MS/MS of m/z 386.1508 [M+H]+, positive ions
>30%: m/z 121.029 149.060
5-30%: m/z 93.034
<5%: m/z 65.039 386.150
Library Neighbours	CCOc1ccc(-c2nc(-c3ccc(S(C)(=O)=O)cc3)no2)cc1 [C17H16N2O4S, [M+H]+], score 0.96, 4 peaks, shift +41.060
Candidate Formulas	C23H19N3O3 (+2.3 ppm), C15H30Cl2N3O2P (-4.5 ppm), C18H17F2N7O (-7.1 ppm), C28H19NO (-8.2 ppm); 105 CHNOPSFCl formulas within 10 ppm
Formula	C23H19N3O3
Smiles	CCOc1ccccc1C(=O)Nc1ccccc1-c1nc2ccccc2nc1O
Instrument	Bruker timsTOF Pro 2
Collision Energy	20/40/60 eV combined
Ccs	196.0
